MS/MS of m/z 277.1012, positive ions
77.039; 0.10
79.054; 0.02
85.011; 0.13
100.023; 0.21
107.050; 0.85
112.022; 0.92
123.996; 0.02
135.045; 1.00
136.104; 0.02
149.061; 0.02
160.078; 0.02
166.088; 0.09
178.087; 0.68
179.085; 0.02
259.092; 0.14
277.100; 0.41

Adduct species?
[M+H]+
Formula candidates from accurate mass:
C10H19ClF2O4 (-0.3 ppm), C12H10F2N6 (+1.5 ppm), C14H16N2O2S (+2.4 ppm); 36 CHNOPSFCl formulas within 10 ppm
Which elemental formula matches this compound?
C14H16N2O2S
Structural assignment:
Cc1ncsc1CN(C)Cc1ccc(C(=O)O)cc1
Instrument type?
Bruker timsTOF Pro 2
Collision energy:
stepped 20/40/60 eV
Collision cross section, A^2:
161.9
